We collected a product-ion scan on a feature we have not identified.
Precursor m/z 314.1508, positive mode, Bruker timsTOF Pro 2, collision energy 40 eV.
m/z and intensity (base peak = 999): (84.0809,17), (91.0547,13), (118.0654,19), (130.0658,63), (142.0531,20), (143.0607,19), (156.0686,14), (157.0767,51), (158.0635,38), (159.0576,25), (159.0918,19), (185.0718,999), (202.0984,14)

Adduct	[M+H]+
Neutral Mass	313.1426
Precursor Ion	C17H20N3O3+
Fragments	185.0718 C11H9N2O+, 157.0767 C10H9N2+
Formula	C17H19N3O3
Rdbe	10
Groups	carboxylic acid, amide, benzene ring, pyrazole
Smiles	Cc1ccccc1-n1cc(C(=O)NC(C)(C(=O)O)C2CC2)cn1
Name	2-cyclopropyl-2-{[1-(2-methylphenyl)-1H-pyrazol-4-yl]formamido}propanoic acid
